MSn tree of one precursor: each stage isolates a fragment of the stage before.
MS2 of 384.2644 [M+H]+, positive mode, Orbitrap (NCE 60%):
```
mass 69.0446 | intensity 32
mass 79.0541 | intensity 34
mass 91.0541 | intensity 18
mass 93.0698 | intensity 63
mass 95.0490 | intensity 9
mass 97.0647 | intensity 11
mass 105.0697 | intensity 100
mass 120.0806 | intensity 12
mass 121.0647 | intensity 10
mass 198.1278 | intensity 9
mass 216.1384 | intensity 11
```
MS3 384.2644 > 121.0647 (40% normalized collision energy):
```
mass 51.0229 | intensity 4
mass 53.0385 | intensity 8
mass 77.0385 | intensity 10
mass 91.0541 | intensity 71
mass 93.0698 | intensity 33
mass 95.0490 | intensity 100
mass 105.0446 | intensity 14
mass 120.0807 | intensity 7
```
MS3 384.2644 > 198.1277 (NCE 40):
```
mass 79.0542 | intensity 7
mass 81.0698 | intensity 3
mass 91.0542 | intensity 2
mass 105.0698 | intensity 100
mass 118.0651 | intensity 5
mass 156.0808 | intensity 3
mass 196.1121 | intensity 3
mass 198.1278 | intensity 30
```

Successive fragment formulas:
C23H34N3O2+ -(C15H25N3O)-> C8H9O+
C23H34N3O2+ -(C9H18N2O2)-> C14H16N+
Q: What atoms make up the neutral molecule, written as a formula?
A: C23H33N3O2
Q: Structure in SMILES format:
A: OC1CC(Cn2cccn2)CC1NCc1ccccc1COC1CCCCC1
Q: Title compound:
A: rac-(1R,2R)-2-[({2-[(cyclohexyloxy)methyl]phenyl}methyl)amino]-4-[(1H-pyrazol-1-yl)methyl]cyclopentan-1-ol
